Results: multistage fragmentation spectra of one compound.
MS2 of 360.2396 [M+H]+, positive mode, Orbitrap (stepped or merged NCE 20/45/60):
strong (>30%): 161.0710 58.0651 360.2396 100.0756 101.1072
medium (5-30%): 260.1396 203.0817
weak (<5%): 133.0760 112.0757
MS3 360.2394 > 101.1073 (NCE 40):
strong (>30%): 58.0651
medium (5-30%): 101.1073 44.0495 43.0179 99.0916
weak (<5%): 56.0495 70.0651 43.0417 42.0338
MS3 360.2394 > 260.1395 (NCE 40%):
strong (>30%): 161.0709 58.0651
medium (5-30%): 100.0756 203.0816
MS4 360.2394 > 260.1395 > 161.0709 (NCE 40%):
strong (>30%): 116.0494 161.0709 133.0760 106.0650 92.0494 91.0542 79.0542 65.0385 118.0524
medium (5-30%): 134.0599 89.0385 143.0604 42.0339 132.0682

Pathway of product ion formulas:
C19H30N5O2+ -(C14H17N3O2)-> C5H13N2+
C19H30N5O2+ -(C5H12N2)-> C14H18N3O2+ -(C5H9NO)-> C9H9N2O+
{"formula": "C19H29N5O2", "smiles": "Cc1[nH]c(=O)c(C#N)c(C)c1CCC(=O)NCC(C)N1CCN(C)CC1"}
